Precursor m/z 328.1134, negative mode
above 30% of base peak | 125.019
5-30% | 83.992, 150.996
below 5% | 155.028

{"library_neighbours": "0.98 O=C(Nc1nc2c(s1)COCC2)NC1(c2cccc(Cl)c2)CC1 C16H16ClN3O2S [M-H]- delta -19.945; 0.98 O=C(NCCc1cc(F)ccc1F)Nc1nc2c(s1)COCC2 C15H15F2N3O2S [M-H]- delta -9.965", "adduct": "[M-H]-", "formula": "C17H19N3O2S", "rdbe": "10", "groups": "urea; benzene ring; thiazole", "smiles": "O=C(Nc1nc2c(s1)COCC2)NC(c1ccccc1)C1CC1", "name": "1-[cyclopropyl(phenyl)methyl]-3-{4H,6H,7H-pyrano[4,3-d][1,3]thiazol-2-yl}urea", "instrument": "Bruker timsTOF Pro 2", "collision_energy": "40 eV", "ccs": "187.4"}
